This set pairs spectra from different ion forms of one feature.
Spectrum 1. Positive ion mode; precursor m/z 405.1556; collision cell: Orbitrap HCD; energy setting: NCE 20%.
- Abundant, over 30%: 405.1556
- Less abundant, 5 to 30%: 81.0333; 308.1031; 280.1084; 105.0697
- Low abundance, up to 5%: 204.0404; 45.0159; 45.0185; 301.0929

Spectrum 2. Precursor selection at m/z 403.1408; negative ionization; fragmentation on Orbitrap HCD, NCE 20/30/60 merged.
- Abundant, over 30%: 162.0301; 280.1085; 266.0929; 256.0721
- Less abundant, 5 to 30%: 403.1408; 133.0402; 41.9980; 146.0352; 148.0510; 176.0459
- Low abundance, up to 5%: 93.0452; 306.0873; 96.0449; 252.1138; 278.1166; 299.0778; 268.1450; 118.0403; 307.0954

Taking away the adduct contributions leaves 404.1483 from 405.1556 as [M+H]+, 404.1481 from 403.1408 as [M-H]-.
- Candidate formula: C22H20N4O4
- Major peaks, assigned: from the [M+H]+ precursor, 308.1031 C17H14N3O3+; 280.1084 C16H14N3O2+; 204.0404 C9H6N3O3+; 105.0697 C8H9+; 81.0333 C5H5O+
- Any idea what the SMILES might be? O=C(Cn1c(=O)n(CCc2ccccc2)c(=O)c2ncccc21)NCc1ccco1
